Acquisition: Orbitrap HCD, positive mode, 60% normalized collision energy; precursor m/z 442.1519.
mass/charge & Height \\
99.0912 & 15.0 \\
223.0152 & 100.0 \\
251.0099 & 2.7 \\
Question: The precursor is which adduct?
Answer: [M+H]+
Question: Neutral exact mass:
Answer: 441.1455
Question: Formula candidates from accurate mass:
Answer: C19H22F3N5O2S (0.0 ppm), C17H25F2NO10 (-0.1 ppm), C12H22F2N9O5P (-0.8 ppm), C15H21FN9O4P (+1.8 ppm), C23H24ClN3O4 (-2.1 ppm); 106 CHNOPSFCl formulas within 5 ppm
Question: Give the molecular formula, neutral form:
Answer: C23H24ClN3O4
Question: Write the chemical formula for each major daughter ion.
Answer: 223.0152 C11H8ClO3+, 99.0912 C5H11N2+
Question: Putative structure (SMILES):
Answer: Cc1c(CC(=O)N2CCN(CCc3ccccn3)CC2)c(=O)oc2cc(O)c(Cl)cc12
